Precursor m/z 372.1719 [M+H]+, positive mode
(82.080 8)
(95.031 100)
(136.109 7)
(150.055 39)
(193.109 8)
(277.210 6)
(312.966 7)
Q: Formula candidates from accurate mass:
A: C20H22FN3O3 (+0.3 ppm), C21H26NO3P (-1.1 ppm), C15H25F4N3OS (-2.2 ppm); 70 CHNOPSFCl formulas within 10 ppm
Q: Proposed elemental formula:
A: C20H22FN3O3
Q: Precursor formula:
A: C20H23FN3O3+
Q: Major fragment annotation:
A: 150.055 C8H8NO2+
Q: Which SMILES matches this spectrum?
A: CCc1c[nH]c(=O)c(C(=O)N2CCCN(C(=O)c3ccccc3F)CC2)c1
Q: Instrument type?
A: Bruker timsTOF Pro 2
Q: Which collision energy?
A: 60 eV
Q: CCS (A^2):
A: 264.9
